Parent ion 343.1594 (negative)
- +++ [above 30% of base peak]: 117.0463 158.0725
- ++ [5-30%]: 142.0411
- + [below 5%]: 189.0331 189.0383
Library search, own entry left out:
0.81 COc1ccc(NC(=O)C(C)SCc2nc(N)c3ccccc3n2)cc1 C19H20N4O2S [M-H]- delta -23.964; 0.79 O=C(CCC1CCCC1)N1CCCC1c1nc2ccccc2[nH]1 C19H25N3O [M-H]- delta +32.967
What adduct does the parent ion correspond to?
[M-H]-
Which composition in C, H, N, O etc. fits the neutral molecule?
C18H24N4OS
MS2 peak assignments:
158.0725 C9H8N3-, 142.0411 C8H4N3-
Identify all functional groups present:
amide; thioether; benzene ring; pyrimidine
Best-matching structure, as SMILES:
CC(SCc1nc(N)c2ccccc2n1)C(=O)NC1CCCCC1
MS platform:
Bruker timsTOF Pro 2
Energy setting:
60 eV
CCS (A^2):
196.0
